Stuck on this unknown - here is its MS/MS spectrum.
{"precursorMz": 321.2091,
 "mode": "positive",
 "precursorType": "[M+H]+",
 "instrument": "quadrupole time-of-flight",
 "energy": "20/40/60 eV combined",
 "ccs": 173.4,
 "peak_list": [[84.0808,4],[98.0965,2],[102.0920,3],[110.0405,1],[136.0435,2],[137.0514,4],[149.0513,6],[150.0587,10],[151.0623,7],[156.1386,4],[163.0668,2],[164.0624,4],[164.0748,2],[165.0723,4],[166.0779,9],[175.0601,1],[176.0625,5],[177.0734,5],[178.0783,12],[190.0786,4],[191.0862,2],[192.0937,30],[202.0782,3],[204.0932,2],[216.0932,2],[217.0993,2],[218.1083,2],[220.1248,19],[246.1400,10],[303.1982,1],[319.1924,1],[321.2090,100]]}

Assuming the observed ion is [M+H]+, M is 321.2091 - 1.0073 = 320.2018 Da.
Taking C17H25FN4O from the 16 candidates at 10 ppm (+1.8 ppm error, RDBE 7).
Breaking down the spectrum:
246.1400 C14H17FN3+, loss of C3H9NO
220.1248 C12H15FN3+, loss of C5H11NO
192.0937 C10H11FN3+, loss of C7H15NO
178.0783 C9H9FN3+, loss of C8H17NO
176.0625 C9H7FN3+, loss of C8H19NO
166.0779 C8H9FN3+, loss of C9H17NO
150.0587 C8H7FN2+, loss of C9H19N2O
149.0513 C8H6FN2+, loss of C9H20N2O
137.0514 C7H6FN2+, loss of C10H20N2O
The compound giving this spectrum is 1-[2-ethyl-4-(6-fluoro-1-methyl-1H-1,3-benzodiazol-2-yl)piperazin-1-yl]propan-2-ol, C17H25FN4O, SMILES CCC1CN(c2nc3ccc(F)cc3n2C)CCN1CC(C)O.
